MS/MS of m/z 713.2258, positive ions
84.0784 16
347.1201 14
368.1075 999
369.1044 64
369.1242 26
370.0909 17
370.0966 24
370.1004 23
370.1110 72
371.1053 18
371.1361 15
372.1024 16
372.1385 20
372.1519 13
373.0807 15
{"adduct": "[2M+Na]+", "formula": "C14H23N3O3S2", "fragments": "368.1075 C14H23N3NaO3S2+", "smiles": "C1CS(=O)(=O)CCN1CCNC(=O)c1csc(CC(C)C)n1", "name": "N-[2-(1,1-dioxo-1lambda6-thiomorpholin-4-yl)ethyl]-2-(2-methylpropyl)-1,3-thiazole-4-carboxamide", "instrument": "Bruker timsTOF Pro 2", "collision_energy": "60 eV", "ccs": "262.9"}
